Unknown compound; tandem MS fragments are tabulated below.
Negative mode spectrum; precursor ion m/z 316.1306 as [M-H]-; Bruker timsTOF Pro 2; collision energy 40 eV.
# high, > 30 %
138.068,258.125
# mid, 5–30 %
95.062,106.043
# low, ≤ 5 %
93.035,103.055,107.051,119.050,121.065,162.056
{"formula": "C16H19N3O4", "smiles": "OC(=O)COc1ccc(CCNC(=O)c2cnn(C)c2C)cc1", "name": "2-(4-{2-[(1,5-dimethyl-1H-pyrazol-4-yl)formamido]ethyl}phenoxy)acetic acid"}
